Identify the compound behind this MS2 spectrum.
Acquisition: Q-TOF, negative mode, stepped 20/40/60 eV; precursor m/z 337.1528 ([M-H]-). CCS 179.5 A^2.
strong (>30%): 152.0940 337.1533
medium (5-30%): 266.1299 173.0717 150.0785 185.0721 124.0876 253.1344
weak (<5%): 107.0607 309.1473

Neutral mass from [M-H]-: 337.1528 + 1.0073 = 338.1601 Da.
My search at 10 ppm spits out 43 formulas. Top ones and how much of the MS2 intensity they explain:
C16H18N8O -0.8 ppm, 100%
C11H18F4N8 +3.0 ppm, 100%
C15H22N4O5 +3.1 ppm, 100%
C20H22N2O3 -8.8 ppm, 100%
The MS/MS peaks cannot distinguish C16H18N8O from C11H18F4N8. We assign C16H18N8O (-0.8 ppm error, RDBE 12).
Explaining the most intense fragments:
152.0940 C6H10N5-, loss of C10H7N3O
150.0785 C6H8N5-, loss of C10H9N3O
124.0876 C6H10N3-, loss of C10H7N5O
Annotated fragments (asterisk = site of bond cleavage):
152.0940 *N1CCCC(c2nnn[nH]2)C1
150.0785 *N1CCCC(c2nnn[nH]2)C1
So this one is 1-[1-(3-methylphenyl)-1H-1,2,3-triazole-4-carbonyl]-3-(1H-1,2,3,4-tetrazol-5-yl)piperidine, C16H18N8O, with SMILES Cc1cccc(-n2cc(C(=O)N3CCCC(c4nnn[nH]4)C3)nn2)c1.
